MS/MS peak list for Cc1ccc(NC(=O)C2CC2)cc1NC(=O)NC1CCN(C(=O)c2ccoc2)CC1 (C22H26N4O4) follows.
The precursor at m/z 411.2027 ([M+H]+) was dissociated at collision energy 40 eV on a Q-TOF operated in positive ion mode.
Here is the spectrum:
(95.013 41)(C5H3O2+)  (106.065 3)(C7H8N+)  (108.069 3)(C6H8N2+)  (121.076 4)(C7H9N2+)  (123.092 52)(C7H11N2+)  (124.039 3)(C6H6NO2+)  (124.076 9)(C7H10NO+)  (149.071 9)(C8H9N2O+)  (163.123 7)(C10H15N2+)  (173.108 4)(C11H13N2+)  (176.094 3)(C10H12N2O+)  (178.087 25)(C10H12NO2+)  (191.118 100)(C11H15N2O+)  (195.113 3)(C10H15N2O2+)  (199.086 2)(C12H11N2O+)  (217.097 3)(C12H13N2O2+)  (221.093 13)(C11H13N2O3+)
